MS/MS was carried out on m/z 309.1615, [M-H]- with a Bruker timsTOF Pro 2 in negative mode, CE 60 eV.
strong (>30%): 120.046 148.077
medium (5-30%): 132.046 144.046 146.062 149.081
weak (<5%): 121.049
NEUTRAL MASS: 310.1681
PRECURSOR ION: C19H21N2O2-
FRAGMENTS: 148.077 C9H10NO-, 146.062 C9H8NO-, 144.046 C9H6NO-, 132.046 C8H6NO-, 120.046 C7H6NO-
FORMULA: C19H22N2O2
RDBE: 10
GROUPS: amide, phenol, aniline nitrogen, benzene ring
SMILES: Cc1cccc(C)c1NCC(=O)N1CCCc2cccc(O)c21
